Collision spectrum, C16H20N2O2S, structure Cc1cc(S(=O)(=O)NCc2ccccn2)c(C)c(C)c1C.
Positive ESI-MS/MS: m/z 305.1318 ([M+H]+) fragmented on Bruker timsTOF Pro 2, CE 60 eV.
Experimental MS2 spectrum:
#1 133.1016 [47] [C10H13+]
#2 118.0777 [35] [C9H10+]
#3 117.0704 [62] [C9H9+]
#4 115.0545 [36] [C9H7+]
#5 105.0701 [100]
#6 91.0543 [76]
#7 79.0544 [31]
#8 77.0386 [34] [C6H5+]
